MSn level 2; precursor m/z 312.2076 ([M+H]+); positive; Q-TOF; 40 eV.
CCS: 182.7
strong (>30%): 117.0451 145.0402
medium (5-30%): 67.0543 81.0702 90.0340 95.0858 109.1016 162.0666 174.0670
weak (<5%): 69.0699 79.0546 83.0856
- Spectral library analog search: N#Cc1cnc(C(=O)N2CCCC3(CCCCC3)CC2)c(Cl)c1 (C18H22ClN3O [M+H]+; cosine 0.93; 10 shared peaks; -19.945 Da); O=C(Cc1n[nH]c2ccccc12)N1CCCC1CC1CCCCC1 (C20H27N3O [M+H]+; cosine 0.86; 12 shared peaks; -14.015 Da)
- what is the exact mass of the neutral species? 311.1998
- Which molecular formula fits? C19H25N3O
- Which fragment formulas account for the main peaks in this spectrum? 145.0402 C8H5N2O+, 117.0451 C7H5N2+, 95.0858 C7H11+
- Neutral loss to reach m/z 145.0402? C11H21N
- Molecular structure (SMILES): Cc1nc(C(=O)N2CCCC2CC2CCCCC2)ccc1C#N
